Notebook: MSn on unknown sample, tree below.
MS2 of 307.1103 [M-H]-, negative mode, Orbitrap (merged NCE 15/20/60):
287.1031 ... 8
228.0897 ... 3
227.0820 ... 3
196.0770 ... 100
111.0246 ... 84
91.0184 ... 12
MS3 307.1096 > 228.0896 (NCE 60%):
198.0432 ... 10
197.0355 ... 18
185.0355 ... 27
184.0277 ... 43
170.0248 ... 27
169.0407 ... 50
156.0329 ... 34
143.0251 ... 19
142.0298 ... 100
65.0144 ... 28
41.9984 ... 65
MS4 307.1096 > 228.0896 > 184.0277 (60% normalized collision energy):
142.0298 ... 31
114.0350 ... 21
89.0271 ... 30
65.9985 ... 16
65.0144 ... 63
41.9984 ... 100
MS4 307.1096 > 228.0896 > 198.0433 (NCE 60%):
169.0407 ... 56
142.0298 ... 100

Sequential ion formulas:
C15H16FN2O4- -(C2H4FO2)-> C13H12N2O2- -(C3H8)-> C10H4N2O2-
C15H16FN2O4- -(C2H4FO2)-> C13H12N2O2- -(C2H6)-> C11H6N2O2-
Formula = C15H17FN2O4
Smiles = CCCN(C(=O)c1c(O)cccc1F)C1CC(=O)N(C)C1=O
